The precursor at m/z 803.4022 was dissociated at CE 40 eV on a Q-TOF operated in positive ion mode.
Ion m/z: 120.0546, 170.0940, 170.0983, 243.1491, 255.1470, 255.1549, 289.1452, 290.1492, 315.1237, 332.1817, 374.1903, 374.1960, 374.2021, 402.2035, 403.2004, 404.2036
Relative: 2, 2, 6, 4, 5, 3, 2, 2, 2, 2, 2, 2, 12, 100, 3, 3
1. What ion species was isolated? [2M+H]+
2. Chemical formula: C22H23N7O
3. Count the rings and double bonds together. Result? 15
4. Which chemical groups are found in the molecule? amide; nitrile; benzene ring; pyridine
5. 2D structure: CCCNC(=O)c1nnn(-c2cccc3c2CCN(c2ncccc2C#N)C3)c1C
